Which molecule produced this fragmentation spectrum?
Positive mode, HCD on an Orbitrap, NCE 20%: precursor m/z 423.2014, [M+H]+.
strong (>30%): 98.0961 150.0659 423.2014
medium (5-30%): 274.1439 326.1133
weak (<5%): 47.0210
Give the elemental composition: C23H26N4O4. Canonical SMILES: Cc1cn2nc(OCC3CCN(C(=O)CC4COc5ccccc5O4)CC3)ccc2n1.
